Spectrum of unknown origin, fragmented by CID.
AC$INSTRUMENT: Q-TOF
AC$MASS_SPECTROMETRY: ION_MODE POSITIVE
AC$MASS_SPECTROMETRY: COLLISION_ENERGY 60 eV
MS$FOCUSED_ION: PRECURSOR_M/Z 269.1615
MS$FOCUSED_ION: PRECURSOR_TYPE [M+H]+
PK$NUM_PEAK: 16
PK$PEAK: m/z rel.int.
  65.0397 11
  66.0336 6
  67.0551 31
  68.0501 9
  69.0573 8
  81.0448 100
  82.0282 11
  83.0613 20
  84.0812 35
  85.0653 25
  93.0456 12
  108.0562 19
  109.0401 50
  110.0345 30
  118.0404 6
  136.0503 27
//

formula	C12H20N4O3
smiles	COCCn1cc(NC(=O)NCC2CCCO2)cn1
